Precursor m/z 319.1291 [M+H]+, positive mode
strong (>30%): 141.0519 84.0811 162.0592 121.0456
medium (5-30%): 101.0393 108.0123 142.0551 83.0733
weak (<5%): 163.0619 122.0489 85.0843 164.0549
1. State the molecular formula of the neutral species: C14H20F2N2O2S
2. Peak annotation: 162.0592 C6H12NO2S+, 141.0519 C8H7F2+, 84.0811 C5H10N+
3. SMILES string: CC(NCC1CCCN1S(C)(=O)=O)c1cc(F)cc(F)c1
4. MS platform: Bruker timsTOF Pro 2
5. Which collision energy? 40 eV
6. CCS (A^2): 168.7
